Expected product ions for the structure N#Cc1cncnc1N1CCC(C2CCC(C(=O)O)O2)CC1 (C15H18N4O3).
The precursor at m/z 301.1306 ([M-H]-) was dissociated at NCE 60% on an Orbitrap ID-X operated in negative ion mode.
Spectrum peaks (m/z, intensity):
{"ions": [[41.003,5.8,"C2HO-"],[41.998,4.8],[43.018,7.8,"C2H3O-"],[44.998,4.2,"CHO2-"],[65.014,4.5],[72.993,33.5,"C2HO3-"],[90.009,2.3,"C4N3-"],[92.025,21.9,"C4H2N3-"],[119.036,100.0,"C5H3N4-"],[123.081,17.5,"C8H11O-"],[132.043,7.2,"C6H4N4-"]]}
